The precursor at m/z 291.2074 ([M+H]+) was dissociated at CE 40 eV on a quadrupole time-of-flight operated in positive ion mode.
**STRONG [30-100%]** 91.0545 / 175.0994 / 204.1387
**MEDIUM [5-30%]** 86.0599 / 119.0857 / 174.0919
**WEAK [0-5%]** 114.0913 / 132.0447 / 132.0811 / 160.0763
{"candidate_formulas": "C14H27FN2O3 (-1.5 ppm), C17H26N2O2 (+2.4 ppm), C14H30N2O2S (-9.2 ppm); 8 CHNOPSFCl formulas within 10 ppm", "formula": "C17H26N2O2", "fragments": "204.1387 C13H18NO+, 175.0994 C11H13NO+, 174.0919 C11H12NO+, 132.0811 C9H10N+, 119.0857 C9H11+, 91.0545 C7H7+, 86.0599 C4H8NO+", "smiles": "CCC(C(=O)N(C)CCN1CCOCC1)c1ccccc1"}
